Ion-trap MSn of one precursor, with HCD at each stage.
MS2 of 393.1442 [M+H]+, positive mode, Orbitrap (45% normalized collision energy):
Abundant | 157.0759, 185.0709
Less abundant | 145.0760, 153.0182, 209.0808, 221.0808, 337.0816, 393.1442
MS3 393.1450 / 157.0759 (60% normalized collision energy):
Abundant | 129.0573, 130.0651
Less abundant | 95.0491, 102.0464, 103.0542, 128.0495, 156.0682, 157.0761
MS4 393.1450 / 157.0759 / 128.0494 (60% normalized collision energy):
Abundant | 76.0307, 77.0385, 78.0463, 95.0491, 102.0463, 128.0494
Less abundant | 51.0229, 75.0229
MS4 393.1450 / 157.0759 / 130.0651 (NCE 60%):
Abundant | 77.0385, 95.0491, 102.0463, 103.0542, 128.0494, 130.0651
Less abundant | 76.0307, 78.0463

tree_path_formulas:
C22H21N2O5+, minus C12H12O5 gives C10H9N2+, minus CH3N gives C9H6N+
C22H21N2O5+, minus C12H12O5 gives C10H9N2+, minus CHN gives C9H8N+
1. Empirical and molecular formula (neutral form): C22H20N2O5
2. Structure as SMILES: CC1(C)CC(=O)c2c(O)cc(OCC(=O)Nc3cccc4ncccc34)cc2O1
3. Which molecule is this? 2-[(5-hydroxy-2,2-dimethyl-4-oxo-3,4-dihydro-2H-chromen-7-yl)oxy]-N-(5-quinolinyl)acetamide
